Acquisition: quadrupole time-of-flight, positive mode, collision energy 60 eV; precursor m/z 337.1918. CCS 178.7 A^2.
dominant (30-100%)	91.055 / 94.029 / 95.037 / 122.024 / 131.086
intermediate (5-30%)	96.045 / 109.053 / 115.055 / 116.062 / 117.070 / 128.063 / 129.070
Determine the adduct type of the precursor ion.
[M+H]+
What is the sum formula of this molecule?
C21H24N2O2
Suggested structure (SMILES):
O=C(c1cc[nH]c(=O)c1)N1CCCC1CC1CCCc2ccccc21
